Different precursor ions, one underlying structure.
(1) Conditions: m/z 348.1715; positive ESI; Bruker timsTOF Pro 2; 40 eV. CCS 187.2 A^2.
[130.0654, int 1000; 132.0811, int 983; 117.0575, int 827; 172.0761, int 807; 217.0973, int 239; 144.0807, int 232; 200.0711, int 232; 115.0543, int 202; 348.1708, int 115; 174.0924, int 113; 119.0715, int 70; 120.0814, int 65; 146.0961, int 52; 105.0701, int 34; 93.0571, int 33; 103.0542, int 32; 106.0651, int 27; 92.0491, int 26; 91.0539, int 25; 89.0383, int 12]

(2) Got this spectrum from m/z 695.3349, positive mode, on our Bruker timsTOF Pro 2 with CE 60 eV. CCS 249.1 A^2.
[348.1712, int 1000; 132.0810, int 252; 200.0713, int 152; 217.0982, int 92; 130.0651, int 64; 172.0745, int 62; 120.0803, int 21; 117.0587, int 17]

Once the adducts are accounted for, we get 347.1642 from 348.1715 as [M+H]+, 347.1638 from 695.3349 as [2M+H]+.
Empirical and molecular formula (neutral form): C21H21N3O2
Identify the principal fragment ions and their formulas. from the [2M+H]+ precursor, 348.1712 C21H22N3O2+; 217.0982 C12H13N2O2+; 200.0713 C12H10NO2+; 132.0810 C9H10N+; 130.0651 C9H8N+
SMILES: Cc1c(C(=O)NCC2CC2c2cccnc2)c2ccccc2n(C)c1=O
